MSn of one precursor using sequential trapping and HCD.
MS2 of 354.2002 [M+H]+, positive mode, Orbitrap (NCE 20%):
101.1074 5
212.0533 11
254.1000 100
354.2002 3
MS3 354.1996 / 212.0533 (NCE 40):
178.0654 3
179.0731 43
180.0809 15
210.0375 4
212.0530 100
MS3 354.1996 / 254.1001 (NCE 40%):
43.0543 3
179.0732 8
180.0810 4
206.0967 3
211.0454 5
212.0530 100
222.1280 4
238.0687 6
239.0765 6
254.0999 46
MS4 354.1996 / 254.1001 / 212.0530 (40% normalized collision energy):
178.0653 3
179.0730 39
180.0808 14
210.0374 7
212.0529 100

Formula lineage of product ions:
C21H28N3S+, minus C8H18N2 gives C13H10NS+
C21H28N3S+, minus C5H12N2 gives C16H16NS+, minus C3H6 gives C13H10NS+
1. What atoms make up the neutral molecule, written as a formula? C21H27N3S
2. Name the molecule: 8-isopropyl-6-(4-methyl-1-piperazinyl)-5,6-dihydro[1]benzothiepino[2,3-b]pyridine
3. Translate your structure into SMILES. CC(C)c1ccc2c(c1)C(N1CCN(C)CC1)Cc1cccnc1S2
